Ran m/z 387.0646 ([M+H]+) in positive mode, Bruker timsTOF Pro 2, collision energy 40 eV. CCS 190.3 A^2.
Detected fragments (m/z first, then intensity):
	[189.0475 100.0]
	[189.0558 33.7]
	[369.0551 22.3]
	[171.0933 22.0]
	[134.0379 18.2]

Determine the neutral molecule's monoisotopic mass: 386.0582. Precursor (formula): C18H13ClFN4O3+. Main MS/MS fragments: 369.0551 C18H11ClFN4O2+. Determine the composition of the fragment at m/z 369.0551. C18H11ClFN4O2+. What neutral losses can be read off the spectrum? H2O (water) to 369.0551. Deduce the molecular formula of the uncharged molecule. C18H12ClFN4O3. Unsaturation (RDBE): 14. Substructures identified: amide; lactam; benzene ring; pyrazole; aryl fluoride; aryl chloride. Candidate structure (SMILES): O=C1COc2cc(NC(=O)c3ccn(-c4ccccc4F)n3)c(Cl)cc2N1.
